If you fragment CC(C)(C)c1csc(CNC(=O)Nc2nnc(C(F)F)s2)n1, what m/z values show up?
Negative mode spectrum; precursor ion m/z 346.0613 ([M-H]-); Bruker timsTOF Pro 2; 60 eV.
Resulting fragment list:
STRONG (above 30% of base peak): 72.986, 81.975 [C3NS-], 129.987 [C3HFN3S-], 149.993 [C3H2F2N3S-] | MEDIUM (5-30%): 74.970, 108.980 | WEAK (below 5%): 140.054 [C7H10NS-]
